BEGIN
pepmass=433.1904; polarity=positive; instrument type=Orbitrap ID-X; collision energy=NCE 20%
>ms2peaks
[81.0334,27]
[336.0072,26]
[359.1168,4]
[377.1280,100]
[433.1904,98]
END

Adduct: [M+H]+
Candidate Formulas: C21H28N4O4S (0.0 ppm), C22H34Cl2O4 (-0.7 ppm), C22H21FN8O (+2.1 ppm), C14H25F5N8S (-2.7 ppm); 83 CHNOPSFCl formulas within 5 ppm
Formula: C21H28N4O4S
Precursor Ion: C21H29N4O4S+
Fragments: 377.1280 C17H21N4O4S+; 359.1168 C17H19N4O3S+
Neutral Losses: C4H8 (butene) to 377.1280
Groups: sulfone, methoxy, benzene ring, pyridine, pyrazole
Smiles: COCCOc1cc2nccc(Nc3n[nH]c(C)c3C)c2cc1S(=O)(=O)C(C)(C)C
Name: RIP2 kinase inhibitor 2
